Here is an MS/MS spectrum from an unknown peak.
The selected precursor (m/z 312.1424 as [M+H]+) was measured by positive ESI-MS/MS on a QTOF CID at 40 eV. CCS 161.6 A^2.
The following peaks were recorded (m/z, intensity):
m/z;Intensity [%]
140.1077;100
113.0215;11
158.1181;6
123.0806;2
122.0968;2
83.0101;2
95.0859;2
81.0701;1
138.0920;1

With [M+H]+ as the ion type, we get M = 312.1424 - 1.0073 = 311.1351.
Accurate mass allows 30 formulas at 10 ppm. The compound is C13H20F3NO4 (+2.2 ppm, 3 rings plus double bonds).
Which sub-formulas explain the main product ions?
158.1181 C8H16NO2+, loss of C5H5F3O2
140.1077 C8H14NO+, loss of C5H7F3O3
113.0215 C3H4F3O+, loss of C10H17NO3
Assign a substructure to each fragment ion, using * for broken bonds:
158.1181 *N1CCCCC1CCC(=O)O
113.0215 *COCC(F)(F)F
Pretty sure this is O=C(O)CCC1CCCCN1C(=O)CCOCC(F)(F)F - formula checks out as C13H20F3NO4.
Stereochemistry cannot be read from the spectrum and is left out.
